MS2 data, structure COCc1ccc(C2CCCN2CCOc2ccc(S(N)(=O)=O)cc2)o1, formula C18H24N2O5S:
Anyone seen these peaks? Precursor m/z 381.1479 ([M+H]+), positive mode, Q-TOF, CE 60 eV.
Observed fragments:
abundant [> 30 %]: 107.050,77.039,105.071,79.055
less abundant [5–30 %]: 91.055,103.055
low abundance [≤ 5 %]: 115.055,133.066
Collision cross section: 186.7
